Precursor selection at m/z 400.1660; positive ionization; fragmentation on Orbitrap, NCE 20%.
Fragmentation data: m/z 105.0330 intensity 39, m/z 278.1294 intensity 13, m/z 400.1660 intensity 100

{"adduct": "[M+H]+", "formula": "C24H21N3O3", "fragments": "278.1294 C17H16N3O+, 105.0330 C7H5O+", "diagnostic_ions": "105.0330 = benzoyl", "class": "Benzimidazoles", "smiles": "O=C(O)c1ccc2c(c1)nc(NC(=O)c1ccccc1)n2CCCc1ccccc1"}
